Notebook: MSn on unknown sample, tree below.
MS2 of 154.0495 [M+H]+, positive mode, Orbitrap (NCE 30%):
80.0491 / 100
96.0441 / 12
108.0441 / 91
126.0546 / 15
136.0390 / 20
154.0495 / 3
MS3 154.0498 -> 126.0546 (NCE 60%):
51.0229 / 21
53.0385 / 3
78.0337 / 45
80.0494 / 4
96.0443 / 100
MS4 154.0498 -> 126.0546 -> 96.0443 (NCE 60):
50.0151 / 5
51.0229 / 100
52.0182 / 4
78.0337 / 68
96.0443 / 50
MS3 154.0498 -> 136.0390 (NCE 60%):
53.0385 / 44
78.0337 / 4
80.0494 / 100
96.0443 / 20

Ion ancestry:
C7H8NO3+ -(CO)-> C6H8NO2+ -(CH2O)-> C5H6NO+
C7H8NO3+ -(H2O)-> C7H6NO2+
FORMULA: C7H7NO3
SMILES: O=C(O)Cn1ccccc1=O
